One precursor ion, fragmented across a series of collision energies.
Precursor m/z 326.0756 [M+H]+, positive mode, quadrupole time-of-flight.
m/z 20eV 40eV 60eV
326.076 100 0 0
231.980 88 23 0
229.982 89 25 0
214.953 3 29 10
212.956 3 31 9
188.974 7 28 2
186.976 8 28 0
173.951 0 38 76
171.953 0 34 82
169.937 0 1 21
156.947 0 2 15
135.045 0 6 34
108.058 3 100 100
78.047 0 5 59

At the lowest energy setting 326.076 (C15H21BrNO2+) is the base peak; at the highest, 108.058 (C7H8O+) is.
- Which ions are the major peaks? 229.982 C8H9BrNO2+, 212.956 C8H6BrO2+, 186.976 C7H8BrO+, 171.953 C6H5BrO+, 169.937 C6H3BrO+, 135.045 C8H7O2+, 108.058 C7H8O+, 78.047 C6H6+
- Anyone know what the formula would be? C15H20BrNO2
- Any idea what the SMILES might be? O=C(NC1CCC(C)CC1)c1cc(OC)ccc1Br
